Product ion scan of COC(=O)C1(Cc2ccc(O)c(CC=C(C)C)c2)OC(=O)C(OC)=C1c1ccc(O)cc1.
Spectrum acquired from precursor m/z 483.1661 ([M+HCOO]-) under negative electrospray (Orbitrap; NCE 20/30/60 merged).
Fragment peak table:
MZ         Height
133.029    32.9
205.014    96.7
248.032    43.6
263.055    100.0
409.127    3.4
437.159    3.4
